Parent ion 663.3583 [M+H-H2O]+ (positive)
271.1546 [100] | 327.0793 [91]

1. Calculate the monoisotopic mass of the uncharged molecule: 680.3619
2. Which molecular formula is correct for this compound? C32H56O15
3. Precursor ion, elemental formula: C32H55O14+
4. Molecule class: Peptidomimetics / Depsipeptides
5. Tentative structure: CCC(C)C(OC(C)=O)C(=O)OC(C(=O)OC(C(=O)OC(C(=O)OCC(O)C(O)C(O)C(O)CO)C(C)CC)C(C)CC)C(C)CC
6. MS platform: Orbitrap ID-X
7. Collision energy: NCE 15/20/60 merged
